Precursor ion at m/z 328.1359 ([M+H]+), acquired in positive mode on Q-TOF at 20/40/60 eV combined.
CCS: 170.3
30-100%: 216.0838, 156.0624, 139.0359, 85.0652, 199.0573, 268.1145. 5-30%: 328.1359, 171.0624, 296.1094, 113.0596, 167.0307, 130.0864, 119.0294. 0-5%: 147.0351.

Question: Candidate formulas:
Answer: C16H19F2NO4 (+1.3 ppm), C19H18FNO3 (+4.7 ppm), C11H22FN3O5S (+6.7 ppm); 46 CHNOPSFCl formulas within 10 ppm
Question: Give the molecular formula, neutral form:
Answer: C16H19F2NO4
Question: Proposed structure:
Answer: COC(=O)C(C)(NC(=O)C1CCOCC1)c1cc(F)ccc1F
